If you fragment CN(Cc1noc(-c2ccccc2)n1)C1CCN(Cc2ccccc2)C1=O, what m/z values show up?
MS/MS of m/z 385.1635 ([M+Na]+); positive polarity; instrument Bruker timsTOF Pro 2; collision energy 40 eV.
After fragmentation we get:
strong (>30%): 189.140 [C12H17N2+] 217.133 [C13H17N2O+] 140.114
medium (5-30%): 72.082 [C4H10N+] 72.091 232.025 [C12H5N2NaO2+] 259.034 [C13H6N3NaO2+]
Ion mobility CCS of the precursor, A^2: 198.1
